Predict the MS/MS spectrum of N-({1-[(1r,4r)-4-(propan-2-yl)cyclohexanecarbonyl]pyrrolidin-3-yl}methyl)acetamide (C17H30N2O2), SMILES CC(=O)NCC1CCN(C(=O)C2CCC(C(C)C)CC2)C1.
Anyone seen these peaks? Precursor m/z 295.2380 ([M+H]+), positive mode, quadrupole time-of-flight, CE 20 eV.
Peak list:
69.0702,3 <C5H9+> / 83.0858,3 <C6H11+> / 84.0808,3 <C5H10N+> / 125.1075,20 <C7H13N2+> / 125.1329,9 <C9H17+> / 143.1183,100 <C7H15N2O+> / 253.2278,3 <C15H29N2O+> / 295.2386,95 <C17H31N2O2+>
CCS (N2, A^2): 176.3
